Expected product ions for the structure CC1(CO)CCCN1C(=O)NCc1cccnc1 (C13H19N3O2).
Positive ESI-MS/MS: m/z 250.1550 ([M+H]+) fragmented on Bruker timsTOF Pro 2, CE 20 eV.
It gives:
Tall, > 30 %: 116.1074 135.0558 250.1554. Medium, 5–30 %: 98.0970 99.0811 109.0767. Short, ≤ 5 %: 81.0703 232.1448.
CCS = 161.4
